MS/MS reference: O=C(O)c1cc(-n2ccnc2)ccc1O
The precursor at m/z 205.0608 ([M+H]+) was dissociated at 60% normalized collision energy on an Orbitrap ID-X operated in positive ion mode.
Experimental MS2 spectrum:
**big peaks (30-100%)** 104.0495,131.0605 [C8H7N2+],143.0606 [C9H7N2+]
**mid-size peaks (5-30%)** 63.0229 [C5H3+],89.0386,95.0492 [C6H7O+],96.0445,159.0556 [C9H7N2O+],187.0506 [C10H7N2O2+]
**small peaks (0-5%)** 69.0447 [C3H5N2+],77.0386 [C6H5+],81.0447,105.0448,116.0496,132.0446,142.0529 [C9H6N2+],205.0612 [C10H9N2O3+]
